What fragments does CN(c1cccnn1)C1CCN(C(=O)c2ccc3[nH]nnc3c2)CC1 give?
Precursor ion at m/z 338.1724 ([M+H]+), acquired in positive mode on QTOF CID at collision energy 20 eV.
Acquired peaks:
<mass_to_charge>84.082 110.072 146.036 193.146 201.103 227.094 229.109 310.167 338.174</mass_to_charge>
<h>38 137 224 278 61 21 211 228 1000</h>
<assignment>"C5H10N+" "C5H8N3+" "C7H4N3O+" "C10H17N4+" "" "C12H11N4O+" "C12H13N4O+" "" "C17H20N7O+"</assignment>
Collision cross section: 178.1
